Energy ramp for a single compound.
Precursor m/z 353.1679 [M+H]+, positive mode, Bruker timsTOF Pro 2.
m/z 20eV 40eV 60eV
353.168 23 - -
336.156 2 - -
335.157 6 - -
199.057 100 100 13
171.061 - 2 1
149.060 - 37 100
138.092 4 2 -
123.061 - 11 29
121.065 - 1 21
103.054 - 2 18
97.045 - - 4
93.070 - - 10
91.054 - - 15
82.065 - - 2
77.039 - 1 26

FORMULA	C18H22F2N2O3
NAME	4-(difluoromethoxy)-3,5-dimethyl-N-{6-oxo-5-azaspiro[3.5]nonan-9-yl}benzamide
SMILES	Cc1cc(C(=O)NC2CCC(=O)NC23CCC3)cc(C)c1OC(F)F
